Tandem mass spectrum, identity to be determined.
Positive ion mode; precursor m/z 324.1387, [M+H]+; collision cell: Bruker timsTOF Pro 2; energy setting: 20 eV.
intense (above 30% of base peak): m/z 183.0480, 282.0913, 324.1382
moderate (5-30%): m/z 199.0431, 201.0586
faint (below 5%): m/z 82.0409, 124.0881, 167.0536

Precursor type [M+H]+; M(neutral) = 324.1387 - 1.0073 = 323.1314 Da.
Of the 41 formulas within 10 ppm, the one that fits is C15H21N3O3S (+3.3 ppm, RDBE 7).
With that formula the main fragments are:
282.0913 C12H16N3O3S+, loss of propene (C3H6)
201.0586 C9H13O3S+, loss of C6H9N3
199.0431 C9H11O3S+, loss of C6H11N3
183.0480 C9H11O2S+, loss of C6H11N3O
Candidate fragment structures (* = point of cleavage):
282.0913 *n1cc(NS(=O)(=O)c2ccc(OC)c(C)c2C)cn1
201.0586 *S(=O)(=O)c1ccc(OC)c(C)c1C
199.0431 *S(=O)(=O)c1ccc(OC)c(C)c1C
The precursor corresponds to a C15H21N3O3S species with structure COc1ccc(S(=O)(=O)Nc2cnn(C(C)C)c2)c(C)c1C.
